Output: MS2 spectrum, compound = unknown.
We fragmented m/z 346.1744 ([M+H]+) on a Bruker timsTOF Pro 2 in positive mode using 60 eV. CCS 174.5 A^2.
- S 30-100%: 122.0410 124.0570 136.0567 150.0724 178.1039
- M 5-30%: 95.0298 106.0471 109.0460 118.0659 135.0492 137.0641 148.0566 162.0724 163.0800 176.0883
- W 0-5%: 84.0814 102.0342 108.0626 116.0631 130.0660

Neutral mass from [M+H]+: 346.1744 - 1.0073 = 345.1671 Da.
The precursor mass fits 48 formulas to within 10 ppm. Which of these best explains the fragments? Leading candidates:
C11H20FN9O3 -0.6 ppm, 100%
C16H22F3N3O2 +2.1 ppm, 100%
C19H21F2N3O +5.4 ppm, 100%
Although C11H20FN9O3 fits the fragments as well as C16H22F3N3O2 does, the formula is C16H22F3N3O2 (+2.1 ppm, RDBE 6).
Fragment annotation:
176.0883 C8H12F2NO+, loss of C8H11FN2O
162.0724 C7H10F2NO+, loss of C9H13FN2O
148.0566 C6H8F2NO+, loss of C10H15FN2O
137.0641 C5H9F2NO+, loss of C11H14FN2O
136.0567 C5H8F2NO+, loss of C11H15FN2O
135.0492 C5H7F2NO+, loss of C11H16FN2O
124.0570 C4H8F2NO+, loss of C12H15FN2O
122.0410 C4H6F2NO+, loss of C12H17FN2O
109.0460 C4H7F2O+, loss of C12H16FN3O
The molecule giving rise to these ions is O=C(NC1CCCN(c2ccccc2F)C1)N(CCO)CC(F)F (C16H22F3N3O2).
